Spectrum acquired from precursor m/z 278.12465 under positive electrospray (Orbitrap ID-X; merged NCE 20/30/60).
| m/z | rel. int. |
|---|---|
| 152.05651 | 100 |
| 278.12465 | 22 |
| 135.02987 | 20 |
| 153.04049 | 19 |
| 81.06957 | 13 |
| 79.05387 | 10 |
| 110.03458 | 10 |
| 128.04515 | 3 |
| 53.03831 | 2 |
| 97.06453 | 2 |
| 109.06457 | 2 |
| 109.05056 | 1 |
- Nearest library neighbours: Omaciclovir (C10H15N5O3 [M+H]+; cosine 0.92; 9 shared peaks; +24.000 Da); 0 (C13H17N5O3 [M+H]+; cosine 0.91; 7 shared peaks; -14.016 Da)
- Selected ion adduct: [M+H]+
- Candidate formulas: C12H15N5O3 (-0.4 ppm), C9H19ClF3N3O (+1.8 ppm), C7H18F3N5OS (-3.8 ppm), C9H16FN5O4 (-4.5 ppm); 10 CHNOPSFCl formulas within 5 ppm
- Composition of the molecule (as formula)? C12H15N5O3
- Assigned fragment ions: 152.05651 C5H6N5O+; 135.02987 C5H3N4O+; 81.06957 C6H9+; 79.05387 C6H7+
- Known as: Entecavir
- Best-matching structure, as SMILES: OCC1C(=C)C(n2cnc3c(=O)nc(N)[nH]c32)CC1O
